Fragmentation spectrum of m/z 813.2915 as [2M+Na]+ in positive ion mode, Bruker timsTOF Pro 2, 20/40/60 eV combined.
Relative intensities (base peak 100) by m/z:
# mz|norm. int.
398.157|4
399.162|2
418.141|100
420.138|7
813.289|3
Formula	C20H26ClNO5
